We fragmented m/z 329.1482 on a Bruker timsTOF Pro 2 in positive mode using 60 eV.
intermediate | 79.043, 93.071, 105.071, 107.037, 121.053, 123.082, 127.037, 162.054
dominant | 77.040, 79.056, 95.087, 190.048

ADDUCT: [M+H]+
PRECURSOR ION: C16H20F3N2O2+
FORMULA: C16H19F3N2O2
GROUPS: amide; pyridine; trifluoromethyl
SMILES: O=C(NCc1cccc(OCC(F)(F)F)n1)C1CC12CCCC2
